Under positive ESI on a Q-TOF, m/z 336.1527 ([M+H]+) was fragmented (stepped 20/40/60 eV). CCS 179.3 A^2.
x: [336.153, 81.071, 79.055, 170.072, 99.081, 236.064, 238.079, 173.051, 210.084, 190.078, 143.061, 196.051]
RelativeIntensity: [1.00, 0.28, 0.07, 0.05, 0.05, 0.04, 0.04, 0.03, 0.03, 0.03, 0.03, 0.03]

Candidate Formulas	C12H22F5N3S (-0.1 ppm), C11H25Cl2F2N5 (-0.3 ppm), C17H19F2N3O2 (+2.7 ppm); 45 CHNOPSFCl formulas within 10 ppm
Formula	C17H19F2N3O2
Fragments	238.079 C11H10F2N3O+; 236.064 C11H8F2N3O+; 170.072 C10H8N3+; 99.081 C6H11O+; 81.071 C6H9+
Smiles	CCC1CCC(C(=O)Nc2cnn(-c3ccccc3)c2C(F)F)O1
